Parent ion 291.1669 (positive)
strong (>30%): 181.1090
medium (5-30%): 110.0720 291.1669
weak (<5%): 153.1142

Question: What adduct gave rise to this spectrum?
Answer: [M+H]+
Question: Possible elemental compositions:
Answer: C17H20F2N2 (+0.6 ppm), C11H22N4O5 (+2.1 ppm), C12H18N8O (-2.5 ppm), C16H28Cl2 (+9.7 ppm); 14 CHNOPSFCl formulas within 10 ppm
Question: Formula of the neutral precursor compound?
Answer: C12H18N8O
Question: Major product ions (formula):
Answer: 181.1090 C8H13N4O+, 110.0720 C5H8N3+
Question: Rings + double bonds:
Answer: 8
Question: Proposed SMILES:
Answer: C1C(c2nc(C)n[nH]2)OCCN1Cc1nnnn1C1CC1
Question: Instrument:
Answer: Bruker timsTOF Pro 2
Question: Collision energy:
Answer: 20 eV
Question: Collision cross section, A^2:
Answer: 164.6
